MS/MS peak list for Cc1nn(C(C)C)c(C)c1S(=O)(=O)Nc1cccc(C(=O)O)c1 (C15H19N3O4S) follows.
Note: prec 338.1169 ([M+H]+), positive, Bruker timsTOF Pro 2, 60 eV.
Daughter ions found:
big peaks	96.069 159.023 95.061 137.047
mid-size peaks	91.042 90.034 120.045 92.050 119.038 123.092 80.050 94.066 81.045 181.991 77.039
small peaks	111.056 143.028 108.045 109.052 161.019
Collision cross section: 172.1
